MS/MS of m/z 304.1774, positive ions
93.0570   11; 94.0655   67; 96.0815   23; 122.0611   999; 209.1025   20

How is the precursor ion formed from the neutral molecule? [M+H]+
Formula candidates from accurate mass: C10H24F3N5S (-1.1 ppm), C12H22FN5O3 (-1.8 ppm), C15H21N5O2 (+2.0 ppm), C14H26ClN3O2 (-4.1 ppm), C14H25NO6 (+6.4 ppm); 14 CHNOPSFCl formulas within 10 ppm
Elemental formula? C15H21N5O2
Can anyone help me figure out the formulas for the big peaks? 122.0611 C7H8NO+, 94.0655 C6H8N+
SMILES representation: Cc1ccn(C)c1C(=O)N1CCCC(O)(Cn2ccnn2)C1
Which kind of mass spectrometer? Bruker timsTOF Pro 2
Which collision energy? 40 eV
Collision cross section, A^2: 166.7
